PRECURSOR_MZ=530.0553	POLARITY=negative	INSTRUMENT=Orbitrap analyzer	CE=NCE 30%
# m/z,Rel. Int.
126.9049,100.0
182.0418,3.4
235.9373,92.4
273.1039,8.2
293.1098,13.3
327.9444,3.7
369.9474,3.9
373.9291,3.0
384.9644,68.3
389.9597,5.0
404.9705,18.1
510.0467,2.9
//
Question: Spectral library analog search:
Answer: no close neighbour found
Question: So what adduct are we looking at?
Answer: [M-H]-
Question: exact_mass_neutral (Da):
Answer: 531.0631
Question: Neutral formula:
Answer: C21H21F3IN3O2
Question: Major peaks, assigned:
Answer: 327.9444 C12H5F2IN-, 235.9373 C6H4FIN-, 126.9049 I-
Question: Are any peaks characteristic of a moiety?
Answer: 126.9049 = iodide
Question: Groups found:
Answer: amide; alcohol; secondary amine; aniline nitrogen; benzene ring; piperidine; aryl fluoride
Question: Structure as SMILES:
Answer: c1cc(F)c(F)c(Nc2ccc(I)cc2F)c1C(=O)N1CC(O)(C2CCCCN2)C1
Question: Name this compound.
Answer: Cobimetinib
